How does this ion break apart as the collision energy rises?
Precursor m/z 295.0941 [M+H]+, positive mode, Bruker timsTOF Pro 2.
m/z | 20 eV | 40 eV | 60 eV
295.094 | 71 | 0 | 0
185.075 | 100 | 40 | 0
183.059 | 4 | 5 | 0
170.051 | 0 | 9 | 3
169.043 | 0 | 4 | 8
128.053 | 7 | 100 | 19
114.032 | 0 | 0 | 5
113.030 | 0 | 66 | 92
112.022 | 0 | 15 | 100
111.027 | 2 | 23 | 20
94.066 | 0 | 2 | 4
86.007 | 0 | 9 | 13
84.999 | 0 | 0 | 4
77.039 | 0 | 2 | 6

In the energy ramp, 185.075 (C8H13N2OS+) starts as the base peak and 112.022 (C5H6NS+) ends as it.
Fragments	185.075 C8H13N2OS+, 128.053 C6H10NS+, 113.030 C5H7NS+, 112.022 C5H6NS+, 111.027 C6H7S+, 86.007 C3H4NS+
Formula	C14H18N2OS2
Smiles	CC(C)c1ncc(C(=O)N(C)C(C)c2cccs2)s1
